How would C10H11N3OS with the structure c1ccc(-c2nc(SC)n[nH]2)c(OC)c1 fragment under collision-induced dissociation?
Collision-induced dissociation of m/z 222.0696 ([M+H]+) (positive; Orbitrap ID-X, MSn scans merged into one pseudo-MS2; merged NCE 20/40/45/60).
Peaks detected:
No.  Mass  RelativeIntensity
1  222.0696  100
2  207.0461  46
3  206.0383  23
4  174.0663  4
5  162.0662  18
6  145.0522  51
7  120.0443  16
8  119.0365  6
9  117.0572  4
10  107.0490  12
11  105.0334  15
12  95.0491  13
13  91.0415  5
14  90.0463  6
15  89.0165  16
16  87.0011  4
17  77.0385  8
18  59.9902  4
19  51.0229  11
20  43.0290  7
